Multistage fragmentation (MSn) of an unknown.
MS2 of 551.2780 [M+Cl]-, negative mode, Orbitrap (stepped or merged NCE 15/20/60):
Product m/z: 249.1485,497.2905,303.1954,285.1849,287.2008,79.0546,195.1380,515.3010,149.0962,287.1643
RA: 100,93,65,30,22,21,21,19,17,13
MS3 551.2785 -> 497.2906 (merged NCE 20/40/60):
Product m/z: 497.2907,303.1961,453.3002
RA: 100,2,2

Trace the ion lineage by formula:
C30H44ClO7- -(ClH3O)-> C30H41O6-
Formula: C30H44O7
Structure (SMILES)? CC(CC(=O)CC(C)C1CC(=O)C2(C)C3=C(C(=O)CC12C)C1(C)CCC(O)C(C)(C)C1CC3O)C(=O)O
Compound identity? Ganoderic acid B
Producer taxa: Ganoderma lucidum, Ganoderma sinense
